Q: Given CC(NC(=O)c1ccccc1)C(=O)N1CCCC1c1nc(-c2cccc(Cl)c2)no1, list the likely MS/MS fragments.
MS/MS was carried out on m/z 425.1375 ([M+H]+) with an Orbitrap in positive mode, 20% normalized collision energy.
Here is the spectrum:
strong (>30%): 70.0650 250.0741
medium (5-30%): 148.0755 176.0706
weak (<5%): 105.0335
